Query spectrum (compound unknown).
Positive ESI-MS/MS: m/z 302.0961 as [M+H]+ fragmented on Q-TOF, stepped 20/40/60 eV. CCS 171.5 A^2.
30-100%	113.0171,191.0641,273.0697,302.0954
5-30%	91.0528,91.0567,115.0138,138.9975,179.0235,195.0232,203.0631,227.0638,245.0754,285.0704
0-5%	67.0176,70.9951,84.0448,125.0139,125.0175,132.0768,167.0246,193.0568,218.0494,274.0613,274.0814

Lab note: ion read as [M+H]+, so M = 302.0961 - 1.0073 = 301.0888 Da.
Candidate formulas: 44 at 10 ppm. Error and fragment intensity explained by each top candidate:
C15H15N3O2S +1.1 ppm, 95%
C8H12FN9OS +6.2 ppm, 95%
C10H21FNO4PS -8.2 ppm, 95%
Tied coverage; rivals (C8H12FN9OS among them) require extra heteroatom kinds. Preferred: C15H15N3O2S, +1.1 ppm, RDBE 10.
My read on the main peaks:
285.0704 C15H13N2O2S+, loss of ammonia (H3N)
273.0697 C14H13N2O2S+, loss of CH3N
245.0754 C13H13N2OS+, loss of C2H3NO
227.0638 C13H11N2S+, loss of C2H5NO2
203.0631 C11H11N2S+, loss of C4H5NO2
195.0232 C8H7N2O2S+, loss of C7H9N
191.0641 C10H11N2S+, loss of C5H5NO2
138.9975 C5H3N2OS+, loss of C10H13NO
113.0171 C4H5N2S+, loss of C11H11NO2
Putative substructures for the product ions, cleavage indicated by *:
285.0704 *CC(CC(*)=O)C(=O)Nc1nc(Cc2ccccc2)cs1
273.0697 *C(=O)CC(*)C(=O)Nc1nc(Cc2ccccc2)cs1
191.0641 *Nc1nc(Cc2ccccc2)cs1
138.9975 *Cc1csc(NC(*)=O)n1
Everything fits O=C1CC(C(=O)Nc2nc(Cc3ccccc3)cs2)CN1, a C15H15N3O2S molecule.
